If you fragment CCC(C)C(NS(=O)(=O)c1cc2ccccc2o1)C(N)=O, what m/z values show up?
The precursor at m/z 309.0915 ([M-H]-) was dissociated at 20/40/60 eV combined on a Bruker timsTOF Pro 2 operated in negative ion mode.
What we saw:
- > 30 %: 117.0352 [C8H5O-],309.0920 [C14H17N2O4S-],245.1299,139.0879
- 5–30 %: 131.0384,180.9964 [C8H5O3S-],188.0596,196.0074 [C8H6NO3S-],77.9661 [NO2S-]
- ≤ 5 %: 127.0879 [C6H11N2O-],95.0257,138.0795
Collision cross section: 170.3
